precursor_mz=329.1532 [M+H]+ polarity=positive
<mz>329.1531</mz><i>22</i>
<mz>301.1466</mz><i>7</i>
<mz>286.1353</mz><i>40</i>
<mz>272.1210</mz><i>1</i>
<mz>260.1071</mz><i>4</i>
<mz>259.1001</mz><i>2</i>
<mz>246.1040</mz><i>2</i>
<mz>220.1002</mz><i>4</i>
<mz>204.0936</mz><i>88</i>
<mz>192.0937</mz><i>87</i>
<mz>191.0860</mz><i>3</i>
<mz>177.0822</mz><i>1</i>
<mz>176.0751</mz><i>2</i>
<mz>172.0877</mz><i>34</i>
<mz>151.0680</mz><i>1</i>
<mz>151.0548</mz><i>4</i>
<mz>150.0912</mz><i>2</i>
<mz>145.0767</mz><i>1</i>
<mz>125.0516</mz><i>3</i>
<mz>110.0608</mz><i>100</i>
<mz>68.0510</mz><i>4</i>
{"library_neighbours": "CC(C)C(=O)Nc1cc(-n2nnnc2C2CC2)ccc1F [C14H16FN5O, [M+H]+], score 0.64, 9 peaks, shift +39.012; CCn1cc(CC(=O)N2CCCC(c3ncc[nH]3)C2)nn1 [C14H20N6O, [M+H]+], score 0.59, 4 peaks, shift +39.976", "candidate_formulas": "C16H17FN6O (+3.5 ppm), C16H25O5P (+6.0 ppm), C19H16N6 (+6.9 ppm), C13H23F3N2O2S (+8.2 ppm); 49 CHNOPSFCl formulas within 10 ppm", "formula": "C16H17FN6O", "precursor_ion": "C16H18FN6O+", "name": "3-(5-cyclopropyl-1H-1,2,3,4-tetrazol-1-yl)-N-[(3,5-dimethyl-1,2-oxazol-4-yl)methyl]-4-fluoroaniline", "smiles": "n1nnn(-c2cc(NCc3c(C)noc3C)ccc2F)c1C1CC1", "instrument": "Bruker timsTOF Pro 2", "collision_energy": "20 eV", "ccs": "172.7"}
